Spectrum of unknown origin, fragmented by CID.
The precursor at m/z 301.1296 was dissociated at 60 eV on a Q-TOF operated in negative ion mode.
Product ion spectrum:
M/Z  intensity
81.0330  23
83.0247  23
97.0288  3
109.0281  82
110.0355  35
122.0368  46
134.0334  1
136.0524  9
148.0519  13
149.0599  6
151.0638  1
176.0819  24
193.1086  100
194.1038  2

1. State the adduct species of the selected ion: [M-H]-
2. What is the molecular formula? C15H18N4O3
3. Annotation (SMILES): O=C(Cc1ccoc1)NC1CCCN(c2ncc[nH]c2=O)C1
4. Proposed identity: 2-(furan-3-yl)-N-[1-(3-oxo-3,4-dihydropyrazin-2-yl)piperidin-3-yl]acetamide
